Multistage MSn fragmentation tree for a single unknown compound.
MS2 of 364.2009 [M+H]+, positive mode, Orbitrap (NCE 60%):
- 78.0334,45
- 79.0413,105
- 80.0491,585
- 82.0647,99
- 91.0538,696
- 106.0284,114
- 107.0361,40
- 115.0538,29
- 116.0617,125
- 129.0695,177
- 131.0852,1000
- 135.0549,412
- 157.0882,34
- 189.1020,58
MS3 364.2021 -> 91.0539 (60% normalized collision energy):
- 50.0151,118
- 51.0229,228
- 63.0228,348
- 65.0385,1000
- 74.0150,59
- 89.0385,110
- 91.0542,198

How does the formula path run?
C22H26N3O2+ -(C15H19N3O2)-> C7H7+
{"formula": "C22H25N3O2", "smiles": "Cc1ccccc1C1(C(=O)NC2CCN(C(=O)c3ccncc3)CC2)CC1"}
